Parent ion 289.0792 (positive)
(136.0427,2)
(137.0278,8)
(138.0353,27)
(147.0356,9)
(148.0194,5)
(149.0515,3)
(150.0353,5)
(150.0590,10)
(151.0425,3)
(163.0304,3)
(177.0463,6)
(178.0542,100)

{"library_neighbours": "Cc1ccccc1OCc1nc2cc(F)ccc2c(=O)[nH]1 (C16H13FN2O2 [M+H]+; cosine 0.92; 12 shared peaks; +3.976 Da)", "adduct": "[M+H]+", "neutral_mass": "288.0710", "candidate_formulas": "C17H14ClFO (+0.7 ppm), C15H10F2N2O2 (+3.1 ppm), C17H17ClS (-7.0 ppm), C10H10F6N2O (+7.6 ppm); 49 CHNOPSFCl formulas within 10 ppm", "formula": "C15H10F2N2O2", "fragments": "178.0542 C9H7FN2O+; 177.0463 C9H6FN2O+; 163.0304 C8H4FN2O+; 150.0590 C8H7FN2+; 148.0194 C8H3FNO+; 147.0356 C8H4FN2+", "smiles": "O=c1[nH]c(COc2ccc(F)cc2)nc2cc(F)ccc12", "instrument": "Bruker timsTOF Pro 2", "collision_energy": "40 eV", "ccs": "163.7"}
